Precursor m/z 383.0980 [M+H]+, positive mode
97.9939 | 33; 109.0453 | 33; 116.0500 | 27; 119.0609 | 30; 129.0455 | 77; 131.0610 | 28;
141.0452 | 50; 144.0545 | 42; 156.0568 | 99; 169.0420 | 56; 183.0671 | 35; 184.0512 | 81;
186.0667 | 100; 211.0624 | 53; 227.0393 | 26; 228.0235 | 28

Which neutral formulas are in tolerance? C13H15ClN8O4 (+0.6 ppm), C19H12F6N2 (+0.7 ppm), C19H15FN4O2S (+2.0 ppm), C14H18N6O3S2 (+6.7 ppm); 177 CHNOPSFCl formulas within 10 ppm
Formula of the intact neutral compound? C19H15FN4O2S
Which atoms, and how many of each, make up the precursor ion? C19H16FN4O2S+
Label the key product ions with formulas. 109.0453 C7H6F+
Which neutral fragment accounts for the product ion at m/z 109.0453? C12H10N4O2S
Diagnostic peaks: 109.0453 = fluorobenzyl
Predicted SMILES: O=c1[nH]c(SCCOc2ccccc2F)nc2c1cnn2-c1ccccc1
Best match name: 6-{[2-(2-fluorophenoxy)ethyl]sulfanyl}-1-phenyl-1H,4H,5H-pyrazolo[3,4-d]pyrimidin-4-one
Which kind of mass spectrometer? Bruker timsTOF Pro 2
Energy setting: 60 eV
Collision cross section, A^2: 186.3
